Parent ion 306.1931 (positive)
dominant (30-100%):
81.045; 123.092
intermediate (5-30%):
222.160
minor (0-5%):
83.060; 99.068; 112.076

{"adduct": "[M+H]+", "candidate_formulas": "C15H23N5O2 (+2.1 ppm), C15H31NOS2 (+3.7 ppm), C14H27NO6 (+6.5 ppm); 10 CHNOPSFCl formulas within 10 ppm", "formula": "C15H23N5O2", "fragments": "222.160 C12H20N3O+; 123.092 C7H11N2+; 81.045 C4H5N2+", "smiles": "Cc1noc(C2C(C)OCCN2Cc2ccn(C(C)C)n2)n1", "instrument": "Bruker timsTOF Pro 2", "collision_energy": "40 eV", "ccs": "169.2"}
